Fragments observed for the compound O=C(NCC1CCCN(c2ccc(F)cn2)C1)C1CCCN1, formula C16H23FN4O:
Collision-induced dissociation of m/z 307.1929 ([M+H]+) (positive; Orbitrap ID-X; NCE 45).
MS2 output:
70.0647 / 100% <C4H8N+>, 193.1130 / 34% <C11H14FN2+>, 139.0661 / 19% <C7H8FN2+>, 210.1398 / 8% <C11H17FN3+>, 125.0504 / 2% <C6H6FN2+>
